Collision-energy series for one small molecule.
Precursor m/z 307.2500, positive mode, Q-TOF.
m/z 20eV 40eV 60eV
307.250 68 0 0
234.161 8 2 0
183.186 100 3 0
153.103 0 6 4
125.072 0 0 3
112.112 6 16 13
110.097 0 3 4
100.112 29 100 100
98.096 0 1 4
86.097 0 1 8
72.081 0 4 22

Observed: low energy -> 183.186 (C11H23N2+) base peak; high energy -> 100.112 (C6H14N+) base peak.
Give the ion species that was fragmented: [M+H]+. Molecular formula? C17H30N4O. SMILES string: CCN(CC)CCN1CCCCC1c1nnc(C2CCC2)o1.
